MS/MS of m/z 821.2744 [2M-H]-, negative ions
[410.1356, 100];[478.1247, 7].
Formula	C19H20F3N3O4
Instrument	Bruker timsTOF Pro 2
Collision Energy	20 eV
Ccs	274.6
